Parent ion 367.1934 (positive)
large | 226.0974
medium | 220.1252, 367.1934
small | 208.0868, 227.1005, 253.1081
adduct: [M+H-H2O]+
formula: C19H25BN4O4
name: Bortezomib
smiles: CC(C)CC(NC(=O)C(Cc1ccccc1)NC(=O)c1cnccn1)B(O)O
instrument: Orbitrap ID-X
collision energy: NCE 20
